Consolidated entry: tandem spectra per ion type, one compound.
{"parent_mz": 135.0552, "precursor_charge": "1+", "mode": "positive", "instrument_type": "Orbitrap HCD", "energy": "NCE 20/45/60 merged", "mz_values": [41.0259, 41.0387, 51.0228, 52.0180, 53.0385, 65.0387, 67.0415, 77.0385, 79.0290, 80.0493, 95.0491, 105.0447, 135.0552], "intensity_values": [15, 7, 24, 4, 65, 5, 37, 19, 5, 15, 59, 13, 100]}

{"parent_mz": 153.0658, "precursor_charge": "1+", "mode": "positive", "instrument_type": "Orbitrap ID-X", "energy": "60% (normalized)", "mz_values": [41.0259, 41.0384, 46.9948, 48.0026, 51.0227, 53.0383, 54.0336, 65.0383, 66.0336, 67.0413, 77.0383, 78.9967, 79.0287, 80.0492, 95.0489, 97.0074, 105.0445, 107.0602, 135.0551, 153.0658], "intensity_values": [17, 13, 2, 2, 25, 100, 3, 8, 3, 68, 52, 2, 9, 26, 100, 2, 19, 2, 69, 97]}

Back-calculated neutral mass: 152.0585 from 135.0552 as [M+H-H2O]+, 152.0585 from 153.0658 as [M+H]+.
Question: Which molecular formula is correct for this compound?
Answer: C7H8N2O2
Question: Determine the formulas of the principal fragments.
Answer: from the [M+H-H2O]+ precursor, 105.0447 C6H5N2+; 79.0290 C4H3N2+; 41.0387 C3H5+
Question: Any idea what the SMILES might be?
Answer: O=C(O)c1n[nH]c2c1CCC2
